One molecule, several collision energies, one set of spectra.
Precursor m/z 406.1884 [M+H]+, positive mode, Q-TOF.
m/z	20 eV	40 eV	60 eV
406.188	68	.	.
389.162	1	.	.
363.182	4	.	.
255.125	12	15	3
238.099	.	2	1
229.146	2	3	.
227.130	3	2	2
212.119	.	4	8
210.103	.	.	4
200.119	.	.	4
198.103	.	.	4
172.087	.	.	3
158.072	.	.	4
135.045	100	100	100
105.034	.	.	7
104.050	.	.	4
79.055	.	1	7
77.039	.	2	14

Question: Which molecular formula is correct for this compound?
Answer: C22H23N5O3
Question: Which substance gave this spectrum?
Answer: N-[(1,3-dioxaindan-5-yl)methyl]-3-(5-phenyl-1H-1,2,4-triazol-3-yl)piperidine-1-carboxamide
Question: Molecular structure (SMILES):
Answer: O=C(NCc1ccc2c(c1)OCO2)N1CCCC(c2n[nH]c(-c3ccccc3)n2)C1
